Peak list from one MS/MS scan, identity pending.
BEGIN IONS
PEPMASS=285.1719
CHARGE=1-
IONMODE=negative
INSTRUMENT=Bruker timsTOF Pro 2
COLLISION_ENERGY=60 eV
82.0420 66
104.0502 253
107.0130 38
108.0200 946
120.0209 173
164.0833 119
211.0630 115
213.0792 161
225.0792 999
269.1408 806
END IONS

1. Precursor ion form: [M-H]-
2. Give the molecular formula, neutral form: C16H22N4O
3. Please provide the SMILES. CC(C)Cn1nccc1NC(=O)c1cccc(N(C)C)c1
